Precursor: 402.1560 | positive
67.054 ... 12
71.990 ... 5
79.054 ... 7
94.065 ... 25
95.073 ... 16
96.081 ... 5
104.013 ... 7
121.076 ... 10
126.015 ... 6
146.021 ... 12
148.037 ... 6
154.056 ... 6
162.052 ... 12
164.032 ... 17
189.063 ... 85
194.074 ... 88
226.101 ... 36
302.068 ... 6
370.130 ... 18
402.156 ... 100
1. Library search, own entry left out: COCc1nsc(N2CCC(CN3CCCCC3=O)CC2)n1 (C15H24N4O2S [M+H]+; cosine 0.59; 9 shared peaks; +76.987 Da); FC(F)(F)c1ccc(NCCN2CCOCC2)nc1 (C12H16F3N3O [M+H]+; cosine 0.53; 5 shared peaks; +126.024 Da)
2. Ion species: [M+H]+
3. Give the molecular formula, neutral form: C17H22F3N5OS
4. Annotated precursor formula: C17H23F3N5OS+
5. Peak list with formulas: 370.130 C16H19F3N5S+; 226.101 C10H16N3OS+; 194.074 C9H12N3S+; 189.063 C8H8F3N2+; 146.021 C6H3F3N+; 121.076 C7H9N2+; 94.065 C6H8N+; 67.054 C5H7+
6. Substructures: methoxy, pyridine, piperidine, trifluoromethyl
7. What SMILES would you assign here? COCc1nsc(N2CCC(CN(C)c3cc(C(F)(F)F)ccn3)CC2)n1
8. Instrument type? Orbitrap ID-X, MSn scans merged into one pseudo-MS2
9. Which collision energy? stepped or merged NCE 20/40/45/60
